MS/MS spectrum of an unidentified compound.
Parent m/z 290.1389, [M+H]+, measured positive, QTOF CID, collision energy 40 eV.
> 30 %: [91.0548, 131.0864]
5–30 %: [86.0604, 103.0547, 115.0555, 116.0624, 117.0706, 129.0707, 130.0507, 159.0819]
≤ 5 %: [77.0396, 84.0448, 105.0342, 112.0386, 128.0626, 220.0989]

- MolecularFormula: C16H19NO4
- Proposed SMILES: C1(Cc2ccccc2)(C(=O)N2CCOC(C(=O)O)C2)CC1
